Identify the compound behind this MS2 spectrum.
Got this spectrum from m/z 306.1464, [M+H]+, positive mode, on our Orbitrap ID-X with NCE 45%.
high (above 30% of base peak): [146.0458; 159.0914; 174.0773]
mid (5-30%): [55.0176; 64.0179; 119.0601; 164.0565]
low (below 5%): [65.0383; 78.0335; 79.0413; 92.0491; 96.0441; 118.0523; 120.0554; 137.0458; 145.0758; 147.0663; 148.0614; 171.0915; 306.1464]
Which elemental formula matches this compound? C16H15N7. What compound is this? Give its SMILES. Cc1nc2ccccc2n1C1CN(c2ccc3nncn3n2)C1.
